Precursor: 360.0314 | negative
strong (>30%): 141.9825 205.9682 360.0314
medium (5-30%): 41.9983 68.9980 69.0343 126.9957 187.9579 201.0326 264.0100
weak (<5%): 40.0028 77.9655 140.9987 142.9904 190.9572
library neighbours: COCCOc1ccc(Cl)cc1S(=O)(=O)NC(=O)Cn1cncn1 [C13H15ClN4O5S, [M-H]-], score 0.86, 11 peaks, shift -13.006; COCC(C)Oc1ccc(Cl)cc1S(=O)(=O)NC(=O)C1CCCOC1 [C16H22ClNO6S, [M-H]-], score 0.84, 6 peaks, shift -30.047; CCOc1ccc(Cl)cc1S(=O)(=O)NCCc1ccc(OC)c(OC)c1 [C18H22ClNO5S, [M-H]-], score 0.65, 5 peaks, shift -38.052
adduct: [M-H]-
candidate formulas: C14H16ClNO6S (0.0 ppm), C16H13ClN3O3P (+1.0 ppm), C10H13Cl2N9S (-1.4 ppm); 66 CHNOPSFCl formulas within 5 ppm
formula: C14H16ClNO6S
fragments: 205.9682 C6H5ClNO3S-, 187.9579 C6H3ClNO2S-, 126.9957 C6H4ClO-
rdbe: 7
groups: amide, methoxy, sulfonamide, benzene ring, aryl chloride
smiles: C1(C(=O)NS(=O)(=O)c2cc(Cl)ccc2OCCOC)=COCC1
instrument: Orbitrap ID-X, MSn scans merged into one pseudo-MS2
collision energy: merged NCE 20/40/45/60
